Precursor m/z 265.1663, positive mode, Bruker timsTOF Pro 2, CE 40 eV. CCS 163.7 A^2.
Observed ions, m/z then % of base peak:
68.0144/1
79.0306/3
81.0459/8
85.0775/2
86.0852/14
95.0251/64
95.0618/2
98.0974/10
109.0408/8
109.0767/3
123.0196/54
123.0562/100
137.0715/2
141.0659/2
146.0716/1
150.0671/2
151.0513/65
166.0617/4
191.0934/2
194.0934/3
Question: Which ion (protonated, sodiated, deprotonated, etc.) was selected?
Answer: [M+H]+
Question: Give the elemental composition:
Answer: C13H20N4O2
Question: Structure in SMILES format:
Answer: CCOc1cnc(C(=O)N2CCC(N(C)C)C2)cn1
